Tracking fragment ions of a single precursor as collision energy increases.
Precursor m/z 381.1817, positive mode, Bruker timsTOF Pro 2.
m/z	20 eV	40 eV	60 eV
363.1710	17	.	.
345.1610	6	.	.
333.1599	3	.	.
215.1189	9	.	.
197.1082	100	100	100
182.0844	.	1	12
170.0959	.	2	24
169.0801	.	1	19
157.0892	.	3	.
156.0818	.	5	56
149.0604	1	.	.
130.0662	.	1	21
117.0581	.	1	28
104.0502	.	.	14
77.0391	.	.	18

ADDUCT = [M+H]+
FRAGMENTS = 363.1710 C22H23N2O3+; 197.1082 C13H13N2+; 182.0844 C12H10N2+; 104.0502 C7H6N+; 77.0391 C6H5+
FORMULA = C22H24N2O4
SMILES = COc1cc(CO)c(OCc2nn(-c3ccccc3)c3c2CCC3)c(CO)c1
NAME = [3-(hydroxymethyl)-5-methoxy-2-({1-phenyl-1H,4H,5H,6H-cyclopenta[c]pyrazol-3-yl}methoxy)phenyl]methanol
